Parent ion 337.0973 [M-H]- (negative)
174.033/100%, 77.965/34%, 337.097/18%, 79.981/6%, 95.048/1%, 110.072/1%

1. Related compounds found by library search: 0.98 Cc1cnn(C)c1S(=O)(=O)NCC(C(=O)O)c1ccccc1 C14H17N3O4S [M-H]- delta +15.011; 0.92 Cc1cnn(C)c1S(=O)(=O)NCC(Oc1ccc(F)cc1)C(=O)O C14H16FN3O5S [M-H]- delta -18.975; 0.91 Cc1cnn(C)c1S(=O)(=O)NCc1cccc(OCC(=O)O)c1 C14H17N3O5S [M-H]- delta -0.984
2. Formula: C14H18N4O4S
3. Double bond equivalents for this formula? 8
4. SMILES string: Cc1cnn(C)c1S(=O)(=O)NCC(Cc1ccccn1)C(=O)O
5. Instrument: Orbitrap ID-X
6. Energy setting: NCE 20/30/60 merged
